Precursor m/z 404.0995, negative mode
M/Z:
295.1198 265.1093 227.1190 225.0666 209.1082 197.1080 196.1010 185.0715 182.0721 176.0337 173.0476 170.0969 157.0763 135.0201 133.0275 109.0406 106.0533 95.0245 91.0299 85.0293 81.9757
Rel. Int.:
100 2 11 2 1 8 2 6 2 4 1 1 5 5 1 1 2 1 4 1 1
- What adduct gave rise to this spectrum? [M-H]-
- What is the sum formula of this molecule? C18H17F2N5O2S
- Major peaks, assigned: 227.1190 C14H15N2O-, 197.1080 C13H13N2-, 185.0715 C11H9N2O-, 91.0299 C5H3N2-
- Tentative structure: O=C(Nc1nnc(C(F)F)s1)C1CCOC1c1cnn(Cc2ccccc2)c1
- Title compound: (2S,3S)-2-(1-benzyl-1H-pyrazol-4-yl)-N-[5-(difluoromethyl)-1,3,4-thiadiazol-2-yl]oxolane-3-carboxamide
- Instrument: Bruker timsTOF Pro 2
- Collision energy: 60 eV
- CCS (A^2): 191.9
